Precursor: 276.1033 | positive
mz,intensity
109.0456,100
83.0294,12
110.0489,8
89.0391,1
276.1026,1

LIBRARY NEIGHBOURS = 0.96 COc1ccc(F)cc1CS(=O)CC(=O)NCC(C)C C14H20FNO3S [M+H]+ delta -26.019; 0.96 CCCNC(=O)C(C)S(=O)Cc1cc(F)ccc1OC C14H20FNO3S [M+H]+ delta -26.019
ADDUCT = [M+H]+
NEUTRAL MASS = 275.0958
FORMULA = C15H14FNO3
DIAGNOSTIC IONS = 109.0456 = fluorobenzyl
RDBE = 9
SMILES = CCOc1ncccc1C(=O)OCc1ccc(F)cc1
INSTRUMENT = Bruker timsTOF Pro 2
COLLISION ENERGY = 20/40/60 eV combined
CCS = 162.3
